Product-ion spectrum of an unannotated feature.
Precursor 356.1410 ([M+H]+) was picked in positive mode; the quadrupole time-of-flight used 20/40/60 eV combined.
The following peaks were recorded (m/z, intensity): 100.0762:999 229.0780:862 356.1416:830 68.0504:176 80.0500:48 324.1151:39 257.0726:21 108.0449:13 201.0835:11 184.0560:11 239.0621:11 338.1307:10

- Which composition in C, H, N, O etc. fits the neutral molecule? C19H18FN3O3
- Structure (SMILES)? COC1CNC(C(=O)Nc2ccc3nc(-c4ccc(F)cc4)oc3c2)C1
- Identify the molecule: (2R,4S)-N-[2-(4-fluorophenyl)-1,3-benzoxazol-6-yl]-4-methoxypyrrolidine-2-carboxamide
